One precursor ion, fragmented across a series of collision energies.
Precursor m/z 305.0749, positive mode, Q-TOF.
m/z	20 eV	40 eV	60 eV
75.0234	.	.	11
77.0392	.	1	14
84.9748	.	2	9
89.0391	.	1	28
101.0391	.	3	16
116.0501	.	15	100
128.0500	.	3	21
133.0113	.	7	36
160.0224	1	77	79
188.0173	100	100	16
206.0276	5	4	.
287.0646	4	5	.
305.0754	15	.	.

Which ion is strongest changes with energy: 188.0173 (C10H6NOS+) at the low end, 116.0501 (C8H6N+) at the high end.
1. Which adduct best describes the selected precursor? [M+H]+
2. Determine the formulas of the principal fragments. 188.0173 C10H6NOS+; 160.0224 C9H6NS+; 128.0500 C9H6N+; 116.0501 C8H6N+; 101.0391 C8H5+; 77.0392 C6H5+; 75.0234 C6H3+
3. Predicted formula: C18H12N2OS
4. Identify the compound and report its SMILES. c1cccc(-c2nc(C(=O)Nc3cccc(C#C)c3)cs2)c1
5. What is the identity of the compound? N-(3-ethynylphenyl)-2-phenyl-1,3-thiazole-4-carboxamide
